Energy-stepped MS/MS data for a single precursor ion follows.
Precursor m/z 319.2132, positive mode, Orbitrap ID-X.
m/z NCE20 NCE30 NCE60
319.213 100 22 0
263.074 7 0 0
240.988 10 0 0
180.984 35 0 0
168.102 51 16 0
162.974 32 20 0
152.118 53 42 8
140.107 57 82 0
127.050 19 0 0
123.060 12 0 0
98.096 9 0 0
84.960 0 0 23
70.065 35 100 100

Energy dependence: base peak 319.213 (C17H27N4O2+) at low CE -> 70.065 (C4H8N+) at high CE.
How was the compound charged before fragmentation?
[M+H]+
What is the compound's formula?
C17H26N4O2
2D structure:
CCCC(=O)N1CCCC1C(=O)N1CCC(c2nccn2C)C1
